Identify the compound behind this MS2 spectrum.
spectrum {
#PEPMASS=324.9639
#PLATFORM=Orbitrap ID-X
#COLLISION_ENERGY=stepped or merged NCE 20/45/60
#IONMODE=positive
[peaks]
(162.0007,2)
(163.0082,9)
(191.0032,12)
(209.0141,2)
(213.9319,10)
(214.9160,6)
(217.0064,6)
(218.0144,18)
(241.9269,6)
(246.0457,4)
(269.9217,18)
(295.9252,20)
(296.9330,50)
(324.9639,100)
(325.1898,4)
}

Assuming [M+H]+, what neutral mass results? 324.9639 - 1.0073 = 323.9566 Da.
Elemental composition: C12H9BrN2O2S, -0.6 ppm, RDBE 9.
Top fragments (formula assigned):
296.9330 C10H6BrN2O2S+, loss of ethylene (C2H4)
295.9252 C10H5BrN2O2S+, loss of C2H5
246.0457 C12H10N2O2S+, loss of a bromine radical (Br)
218.0144 C10H6N2O2S+, loss of C2H4Br
217.0064 C10H5N2O2S+, loss of C2H5Br
These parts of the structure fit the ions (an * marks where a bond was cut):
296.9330 *Oc1c(Br)ccc2c1sc1nc[nH]c(=O)c12
295.9252 *Oc1c(Br)ccc2c1sc1nc[nH]c(=O)c12
246.0457 *c1ccc2c(sc3nc[nH]c(=O)c32)c1OCC
218.0144 *Oc1c(*)ccc2c1sc1nc[nH]c(=O)c12
Result: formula C12H9BrN2O2S, SMILES c12sc3nc[nH]c(=O)c3c1ccc(Br)c2OCC
